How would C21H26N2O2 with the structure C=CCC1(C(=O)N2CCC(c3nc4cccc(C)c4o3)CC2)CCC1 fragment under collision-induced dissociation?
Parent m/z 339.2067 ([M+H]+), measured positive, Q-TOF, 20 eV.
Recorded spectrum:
67.0542/5%;93.0702/3%;95.0858/100%;123.0807/7%;339.2079/97%
